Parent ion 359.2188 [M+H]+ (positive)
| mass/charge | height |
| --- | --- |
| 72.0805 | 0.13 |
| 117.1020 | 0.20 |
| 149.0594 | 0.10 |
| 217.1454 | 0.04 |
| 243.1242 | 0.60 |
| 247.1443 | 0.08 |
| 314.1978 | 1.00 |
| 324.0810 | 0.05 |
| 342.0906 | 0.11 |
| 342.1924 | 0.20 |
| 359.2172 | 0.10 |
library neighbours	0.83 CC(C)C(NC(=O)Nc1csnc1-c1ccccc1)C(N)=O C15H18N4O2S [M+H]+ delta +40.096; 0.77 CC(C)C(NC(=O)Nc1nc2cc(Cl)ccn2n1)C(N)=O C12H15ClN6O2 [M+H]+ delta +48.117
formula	C18H26N6O2
fragments	342.1924 C18H24N5O2+, 314.1978 C17H24N5O+, 243.1242 C13H15N4O+, 217.1454 C12H17N4+, 117.1020 C5H13N2O+, 72.0805 C4H10N+
neutral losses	H3N (ammonia) to 342.1924; CH3NO (formamide (or NH3 + CO)) to 314.1978
smiles	CCCc1c(NC(=O)NC(CCC)C(N)=O)cnn1-c1cc(C)ccn1
instrument	Orbitrap ID-X
collision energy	NCE 15%
